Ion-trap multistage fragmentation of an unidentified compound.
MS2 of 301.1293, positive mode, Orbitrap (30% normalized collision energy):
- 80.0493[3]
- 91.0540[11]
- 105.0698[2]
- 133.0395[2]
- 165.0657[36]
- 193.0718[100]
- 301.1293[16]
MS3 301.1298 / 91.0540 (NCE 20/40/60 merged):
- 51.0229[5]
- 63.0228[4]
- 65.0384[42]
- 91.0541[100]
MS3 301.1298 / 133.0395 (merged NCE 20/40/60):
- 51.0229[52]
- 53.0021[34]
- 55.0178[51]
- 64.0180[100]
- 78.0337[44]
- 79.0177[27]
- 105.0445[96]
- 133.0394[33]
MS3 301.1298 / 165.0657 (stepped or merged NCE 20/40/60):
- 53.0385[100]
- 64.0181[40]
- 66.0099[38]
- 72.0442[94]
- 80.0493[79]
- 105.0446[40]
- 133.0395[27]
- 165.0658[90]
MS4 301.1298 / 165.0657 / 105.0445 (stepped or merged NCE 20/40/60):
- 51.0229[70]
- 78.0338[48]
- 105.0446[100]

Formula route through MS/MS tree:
C15H17N4O3+, minus C8H10N4O3 gives C7H7+
What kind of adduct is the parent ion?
[M+H]+
Elemental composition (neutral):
C15H16N4O3
Top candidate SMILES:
COc1nc(OC)c2c(COCc3ccccc3)[nH]nc2n1
